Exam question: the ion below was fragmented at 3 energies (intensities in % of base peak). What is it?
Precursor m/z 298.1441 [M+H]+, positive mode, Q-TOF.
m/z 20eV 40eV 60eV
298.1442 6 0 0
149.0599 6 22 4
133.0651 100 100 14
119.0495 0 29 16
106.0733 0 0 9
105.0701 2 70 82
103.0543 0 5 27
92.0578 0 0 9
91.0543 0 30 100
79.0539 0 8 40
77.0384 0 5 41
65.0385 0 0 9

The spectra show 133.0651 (C9H9O+) as the strongest signal at low energy, with 91.0543 (C7H7+) taking its place at high energy.
Molecular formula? C18H19NO3
What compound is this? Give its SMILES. O1COc2ccc(CCNC(=O)c3ccc(C)c(C)c3)cc21
Identified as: N-[2-(1,3-dioxaindan-5-yl)ethyl]-3,4-dimethylbenzamide
